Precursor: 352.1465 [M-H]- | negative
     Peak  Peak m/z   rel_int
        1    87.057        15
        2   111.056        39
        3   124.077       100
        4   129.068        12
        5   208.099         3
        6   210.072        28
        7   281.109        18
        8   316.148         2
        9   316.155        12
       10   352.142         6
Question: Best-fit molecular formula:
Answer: C20H20FN3O2
Question: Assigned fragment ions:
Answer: 281.109 C17H14FN2O-, 210.072 C14H9FN-, 129.068 C5H9N2O2-, 111.056 C5H7N2O-, 87.057 C3H7N2O-
Question: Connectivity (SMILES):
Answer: c1ccccc1-c1[nH]c2ccc(F)cc2c1CCC(=O)NCCC(N)=O
Question: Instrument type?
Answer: Bruker timsTOF Pro 2
Question: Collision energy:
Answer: 40 eV
Question: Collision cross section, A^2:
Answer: 186.4
